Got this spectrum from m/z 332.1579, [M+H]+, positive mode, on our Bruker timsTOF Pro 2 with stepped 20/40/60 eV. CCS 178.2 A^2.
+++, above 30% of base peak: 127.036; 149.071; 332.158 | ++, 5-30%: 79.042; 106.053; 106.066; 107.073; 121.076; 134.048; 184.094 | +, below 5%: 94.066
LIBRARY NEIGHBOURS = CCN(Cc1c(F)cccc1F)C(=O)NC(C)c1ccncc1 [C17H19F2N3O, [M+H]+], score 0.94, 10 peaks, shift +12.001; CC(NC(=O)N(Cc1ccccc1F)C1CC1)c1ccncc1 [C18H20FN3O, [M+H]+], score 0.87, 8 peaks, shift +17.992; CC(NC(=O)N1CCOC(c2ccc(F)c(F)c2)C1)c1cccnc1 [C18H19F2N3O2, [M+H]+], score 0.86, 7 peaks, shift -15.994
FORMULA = C18H19F2N3O
FRAGMENTS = 149.071 C8H9N2O+; 134.048 C7H6N2O+; 127.036 C7H5F2+
NAME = 3-cyclopropyl-3-[(2,4-difluorophenyl)methyl]-1-[1-(pyridin-4-yl)ethyl]urea
SMILES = CC(NC(=O)N(Cc1ccc(F)cc1F)C1CC1)c1ccncc1
